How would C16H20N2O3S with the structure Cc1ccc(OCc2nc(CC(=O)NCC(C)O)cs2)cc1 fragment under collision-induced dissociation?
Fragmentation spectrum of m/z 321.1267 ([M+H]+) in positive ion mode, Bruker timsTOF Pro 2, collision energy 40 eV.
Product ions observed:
70.9955:12 110.0067:23[C5H4NS+] 111.0146:100[C5H5NS+] 113.0103:5 113.0292:12[C5H7NS+] 121.0652:9[C8H9O+] 137.0174:6[C6H5N2S+] 138.0015:33[C6H4NOS+] 138.0253:5[C6H6N2S+] 139.0093:63[C6H5NOS+] 157.0199:14[C6H7NO2S+] 178.0564:8[C9H10N2S+] 184.0764:6 195.0591:7[C9H11N2OS+] 196.0672:62[C9H12N2OS+] 218.0638:12[C12H12NOS+]
